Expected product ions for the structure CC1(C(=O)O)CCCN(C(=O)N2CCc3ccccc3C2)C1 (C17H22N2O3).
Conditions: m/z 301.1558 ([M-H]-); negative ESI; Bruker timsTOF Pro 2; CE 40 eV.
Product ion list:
ABUNDANT (>30%) | 130.067
LESS ABUNDANT (5-30%) | 116.050; 132.082
LOW ABUNDANCE (<5%) | 103.055; 105.071; 128.050; 257.165
CCS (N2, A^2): 174.8
